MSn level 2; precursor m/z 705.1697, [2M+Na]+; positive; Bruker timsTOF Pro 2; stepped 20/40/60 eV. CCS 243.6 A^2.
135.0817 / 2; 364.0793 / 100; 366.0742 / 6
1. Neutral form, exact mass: 341.0897
2. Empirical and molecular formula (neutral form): C16H17F2NO3S
3. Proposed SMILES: CCOc1ccc(CN(C)S(=O)(=O)c2c(F)cccc2F)cc1
